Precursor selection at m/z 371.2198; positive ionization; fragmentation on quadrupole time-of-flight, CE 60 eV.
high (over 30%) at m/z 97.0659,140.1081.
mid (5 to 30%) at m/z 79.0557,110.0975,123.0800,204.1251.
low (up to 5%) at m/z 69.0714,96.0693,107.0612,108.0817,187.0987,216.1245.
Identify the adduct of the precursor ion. [M+H]+
Determine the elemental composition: C19H26N6O2
Please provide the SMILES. Cc1cc(C)nc(-n2nc(C)cc2NC(=O)CN2CCC3(CCOC3)C2)n1
